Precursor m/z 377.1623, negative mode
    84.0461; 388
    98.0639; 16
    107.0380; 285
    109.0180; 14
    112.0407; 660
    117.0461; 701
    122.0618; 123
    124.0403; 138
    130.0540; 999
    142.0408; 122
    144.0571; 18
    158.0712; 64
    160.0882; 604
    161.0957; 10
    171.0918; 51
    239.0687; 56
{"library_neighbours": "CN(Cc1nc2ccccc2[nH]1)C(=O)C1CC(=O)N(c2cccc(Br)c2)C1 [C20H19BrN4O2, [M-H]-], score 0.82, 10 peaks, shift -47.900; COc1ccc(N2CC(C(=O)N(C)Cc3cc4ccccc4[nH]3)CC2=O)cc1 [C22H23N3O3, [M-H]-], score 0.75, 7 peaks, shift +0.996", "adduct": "[M-H]-", "neutral_mass": "378.1692", "formula": "C21H22N4O3", "fragments": "130.0540 C8H6N2-; 117.0461 C7H5N2-; 112.0407 C5H6NO2-", "smiles": "N1(c2cccc(OC)c2)CC(C(=O)N(C)Cc2nc3ccccc3[nH]2)CC1=O", "name": "N-[(1H-1,3-benzodiazol-2-yl)methyl]-1-(3-methoxyphenyl)-N-methyl-5-oxopyrrolidine-3-carboxamide", "instrument": "Bruker timsTOF Pro 2", "collision_energy": "60 eV", "ccs": "188.2"}
